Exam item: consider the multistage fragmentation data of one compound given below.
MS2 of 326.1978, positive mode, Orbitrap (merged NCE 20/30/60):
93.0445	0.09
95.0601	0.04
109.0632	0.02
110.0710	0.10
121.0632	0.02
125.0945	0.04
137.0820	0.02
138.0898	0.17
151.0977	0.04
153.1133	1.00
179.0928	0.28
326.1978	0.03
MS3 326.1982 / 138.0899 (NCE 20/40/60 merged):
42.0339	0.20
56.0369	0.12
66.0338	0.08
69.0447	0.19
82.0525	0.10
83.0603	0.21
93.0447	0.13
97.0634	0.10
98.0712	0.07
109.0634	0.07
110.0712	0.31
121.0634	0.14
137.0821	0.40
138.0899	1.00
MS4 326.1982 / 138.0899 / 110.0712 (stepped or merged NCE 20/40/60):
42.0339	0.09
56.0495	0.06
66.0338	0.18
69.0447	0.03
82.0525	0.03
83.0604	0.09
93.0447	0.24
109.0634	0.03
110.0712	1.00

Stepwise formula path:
C18H24N5O+, minus C12H14NO gives C6H10N4+, minus CH2N gives C5H8N3+
adduct: [M+H]+
formula: C18H23N5O
smiles: Cc1cc(NC(=O)NC2Cc3ccccc3C2C)c(N(C)C)nn1
